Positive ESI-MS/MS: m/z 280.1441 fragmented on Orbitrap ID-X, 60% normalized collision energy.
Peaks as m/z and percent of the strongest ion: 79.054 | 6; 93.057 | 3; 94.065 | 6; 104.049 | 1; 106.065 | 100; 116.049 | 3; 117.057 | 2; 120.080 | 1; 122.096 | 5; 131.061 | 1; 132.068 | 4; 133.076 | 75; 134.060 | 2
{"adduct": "[M+H]+", "formula": "C17H17N3O", "smiles": "CCc1ccc(NC(=O)Nc2c[nH]c3ccccc23)cc1"}
